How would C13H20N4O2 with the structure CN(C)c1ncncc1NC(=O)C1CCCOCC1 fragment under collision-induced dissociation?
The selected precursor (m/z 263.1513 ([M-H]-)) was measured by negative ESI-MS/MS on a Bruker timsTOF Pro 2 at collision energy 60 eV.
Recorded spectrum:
30-100%: 149.046 [C6H5N4O-]	134.022	122.059 [C7H8NO-]	94.041 [C4H4N3-]	67.031
5-30%: 144.057 [C8H6N3-]	134.035 [C6H4N3O-]	107.048 [C7H7O-]
CCS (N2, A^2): 164.4
